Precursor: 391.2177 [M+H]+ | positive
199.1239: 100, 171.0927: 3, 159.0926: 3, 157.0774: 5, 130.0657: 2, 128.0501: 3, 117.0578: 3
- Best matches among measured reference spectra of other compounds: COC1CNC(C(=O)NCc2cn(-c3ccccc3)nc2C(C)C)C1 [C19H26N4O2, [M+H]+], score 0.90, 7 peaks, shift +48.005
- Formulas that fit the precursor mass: C22H28F2N2O2 (-3.7 ppm), C20H30N4O2S (+3.8 ppm), C21H33ClF2O2 (-8.4 ppm), C19H35Cl2F3 (+9.3 ppm); 69 CHNOPSFCl formulas within 10 ppm
- Molecular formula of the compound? C20H30N4O2S
- Key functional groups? secondary amine; sulfonamide; benzene ring; pyrazole
- Canonical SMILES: CC(C)c1nn(-c2ccccc2)cc1CNC1CCCCC1NS(C)(=O)=O
- Compound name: N-[2-({[1-phenyl-3-(propan-2-yl)-1H-pyrazol-4-yl]methyl}amino)cyclohexyl]methanesulfonamide
- MS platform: Bruker timsTOF Pro 2
- Collision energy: stepped 20/40/60 eV
- Collision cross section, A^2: 198.4
